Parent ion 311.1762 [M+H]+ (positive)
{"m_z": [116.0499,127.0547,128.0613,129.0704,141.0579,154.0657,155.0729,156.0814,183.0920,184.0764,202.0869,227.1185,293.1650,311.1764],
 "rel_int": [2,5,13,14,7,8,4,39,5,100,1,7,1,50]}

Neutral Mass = 310.1681
Candidate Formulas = C19H22N2O2 (+2.6 ppm), C9H20F2N8O2 (+3.9 ppm), C16H26ClF3 (+4.5 ppm), C13H27ClN2O4 (+9.6 ppm); 25 CHNOPSFCl formulas within 10 ppm
Formula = C19H22N2O2
Smiles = Cc1cc(C(=O)N2CCOCC3(CC3)C2)c2nccc(C)c2c1
Name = 4,6-dimethyl-8-{5-oxa-8-azaspiro[2.6]nonane-8-carbonyl}quinoline
Instrument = Bruker timsTOF Pro 2
Collision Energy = stepped 20/40/60 eV
Ccs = 173.3
